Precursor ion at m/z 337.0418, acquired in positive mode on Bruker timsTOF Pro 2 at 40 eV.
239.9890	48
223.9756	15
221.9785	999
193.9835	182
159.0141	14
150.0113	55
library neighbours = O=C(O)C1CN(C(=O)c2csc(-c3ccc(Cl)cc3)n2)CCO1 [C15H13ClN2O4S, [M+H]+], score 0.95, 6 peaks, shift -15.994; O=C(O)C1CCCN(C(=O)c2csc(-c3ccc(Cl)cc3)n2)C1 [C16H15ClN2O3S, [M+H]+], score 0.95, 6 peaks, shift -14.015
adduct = [M+H]+
formula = C15H13ClN2O3S
precursor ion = C15H14ClN2O3S+
fragments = 221.9785 C10H5ClNOS+, 193.9835 C9H5ClNS+
smiles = O=C(NC1(C(=O)O)CCC1)c1csc(-c2ccc(Cl)cc2)n1
name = 1-[2-(4-chlorophenyl)-1,3-thiazole-4-amido]cyclobutane-1-carboxylic acid
